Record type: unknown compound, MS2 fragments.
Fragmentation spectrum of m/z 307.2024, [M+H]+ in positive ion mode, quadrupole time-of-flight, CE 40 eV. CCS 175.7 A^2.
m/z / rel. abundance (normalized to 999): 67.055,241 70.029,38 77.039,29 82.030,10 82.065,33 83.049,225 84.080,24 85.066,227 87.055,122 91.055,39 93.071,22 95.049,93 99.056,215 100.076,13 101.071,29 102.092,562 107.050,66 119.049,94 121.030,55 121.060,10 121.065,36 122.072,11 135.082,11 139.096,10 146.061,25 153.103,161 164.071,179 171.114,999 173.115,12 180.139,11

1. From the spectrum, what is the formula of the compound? C17H26N2O3
2. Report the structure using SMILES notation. CC(C)c1ccccc1OCCNC(=O)NCC1CCOC1
